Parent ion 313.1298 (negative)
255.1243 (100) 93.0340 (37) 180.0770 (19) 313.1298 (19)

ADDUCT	[M-H]-
FORMULA	C16H18N4O3
PRECURSOR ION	C16H17N4O3-
SMILES	O=C(COc1ccccc1)Nc1cnc(N2CCOCC2)nc1
NAME	N-[2-(MORPHOLIN-4-YL)PYRIMIDIN-5-YL]-2-PHENOXYACETAMIDE
INSTRUMENT	Orbitrap ID-X
COLLISION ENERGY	NCE 30
